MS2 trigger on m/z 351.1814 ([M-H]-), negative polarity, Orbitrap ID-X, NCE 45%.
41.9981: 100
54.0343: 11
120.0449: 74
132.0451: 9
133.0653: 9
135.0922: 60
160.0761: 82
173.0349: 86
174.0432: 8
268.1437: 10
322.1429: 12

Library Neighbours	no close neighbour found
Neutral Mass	352.1899
Formula	C20H24N4O2
Fragments	173.0349 C9H5N2O2-; 160.0761 C10H10NO-; 41.9981 CNO-
Rdbe	11
Smiles	Cn1nc2c(c1CNC(=O)c1cccc(C(=O)NC3CC3)c1)CCCC2
